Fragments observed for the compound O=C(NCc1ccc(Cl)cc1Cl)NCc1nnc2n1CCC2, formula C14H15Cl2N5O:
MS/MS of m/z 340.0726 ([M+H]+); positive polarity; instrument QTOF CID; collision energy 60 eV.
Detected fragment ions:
68.050|6;82.040|7;93.058|6;110.072|46;122.072|100;158.977|14;165.077|8
